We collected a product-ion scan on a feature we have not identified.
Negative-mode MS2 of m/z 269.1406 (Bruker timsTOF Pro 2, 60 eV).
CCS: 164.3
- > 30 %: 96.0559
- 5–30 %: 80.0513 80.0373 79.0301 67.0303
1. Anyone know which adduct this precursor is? [M-H]-
2. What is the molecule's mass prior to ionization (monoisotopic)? 270.1481
3. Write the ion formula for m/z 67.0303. C3H3N2-
4. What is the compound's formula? C15H18N4O
5. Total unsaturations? 9
6. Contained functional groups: urea; benzene ring; pyrazole
7. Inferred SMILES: O=C(NCc1cc[nH]n1)NCC1(c2ccccc2)CC1
